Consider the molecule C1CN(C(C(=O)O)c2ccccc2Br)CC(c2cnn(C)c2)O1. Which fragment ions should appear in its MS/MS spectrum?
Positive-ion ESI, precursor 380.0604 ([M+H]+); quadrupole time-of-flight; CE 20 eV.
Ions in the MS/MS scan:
380.0610 100
167.1062 85
255.9973 16
336.0708 10
136.0879 7
134.0376 5
95.0615 4
298.0074 4
Collision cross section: 179.6
